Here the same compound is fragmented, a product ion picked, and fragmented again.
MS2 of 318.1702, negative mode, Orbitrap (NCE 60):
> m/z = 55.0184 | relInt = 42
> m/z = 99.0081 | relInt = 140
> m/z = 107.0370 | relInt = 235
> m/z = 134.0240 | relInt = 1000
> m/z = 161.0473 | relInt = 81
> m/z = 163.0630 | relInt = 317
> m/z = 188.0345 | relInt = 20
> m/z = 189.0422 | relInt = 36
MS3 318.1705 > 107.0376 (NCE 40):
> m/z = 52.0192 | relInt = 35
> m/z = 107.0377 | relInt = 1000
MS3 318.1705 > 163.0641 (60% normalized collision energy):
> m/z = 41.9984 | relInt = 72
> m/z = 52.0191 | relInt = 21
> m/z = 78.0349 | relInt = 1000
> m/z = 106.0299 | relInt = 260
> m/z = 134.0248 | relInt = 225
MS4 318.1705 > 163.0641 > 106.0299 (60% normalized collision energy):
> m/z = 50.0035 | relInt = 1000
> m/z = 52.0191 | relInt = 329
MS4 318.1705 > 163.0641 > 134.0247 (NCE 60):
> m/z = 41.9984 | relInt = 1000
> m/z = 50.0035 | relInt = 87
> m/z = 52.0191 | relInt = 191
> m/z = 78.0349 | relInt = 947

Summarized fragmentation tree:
C18H24NO4- -(C12H19O3)-> C6H5NO-
C18H24NO4- -(C9H15O2)-> C9H9NO2- -(C3H5O)-> C6H4NO-
C18H24NO4- -(C9H15O2)-> C9H9NO2- -(C2H5)-> C7H4NO2-
- What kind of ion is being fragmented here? [M-H]-
- Chemical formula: C18H25NO4
- Any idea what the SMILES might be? O=C(O)CCC(=O)Nc1ccc(OCCC2CCCCC2)cc1
